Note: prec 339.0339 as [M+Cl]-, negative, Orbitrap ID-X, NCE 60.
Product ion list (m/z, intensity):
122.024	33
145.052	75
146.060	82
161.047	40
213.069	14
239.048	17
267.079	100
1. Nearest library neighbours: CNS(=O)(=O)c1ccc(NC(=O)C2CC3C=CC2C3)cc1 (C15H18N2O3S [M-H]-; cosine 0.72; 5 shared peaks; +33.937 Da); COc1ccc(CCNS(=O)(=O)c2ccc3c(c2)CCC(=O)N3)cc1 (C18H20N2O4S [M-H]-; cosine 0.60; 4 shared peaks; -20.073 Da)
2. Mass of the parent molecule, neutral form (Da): 304.0648
3. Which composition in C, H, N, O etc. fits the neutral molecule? C12H17ClN2O3S
4. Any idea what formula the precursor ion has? C12H17Cl2N2O3S-
5. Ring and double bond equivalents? 5
6. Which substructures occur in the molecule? amide; sulfonamide; benzene ring
7. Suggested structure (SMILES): C(C)(Cl)C(=O)Nc1ccc(S(=O)(=O)NC(C)C)cc1
